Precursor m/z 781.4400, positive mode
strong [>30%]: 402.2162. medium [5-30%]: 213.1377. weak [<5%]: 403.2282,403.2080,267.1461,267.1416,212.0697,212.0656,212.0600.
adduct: [2M+Na]+
formula: C23H29N3O2
fragments: 402.2162 C23H29N3NaO2+, 213.1377 C14H17N2+, 212.0697 C13H10NO2+
smiles: C1CCC(N(CCC)C(=O)CCNC(=O)Cc2ccccc2)c2ncccc21
instrument: Bruker timsTOF Pro 2
collision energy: 60 eV
ccs: 281.4
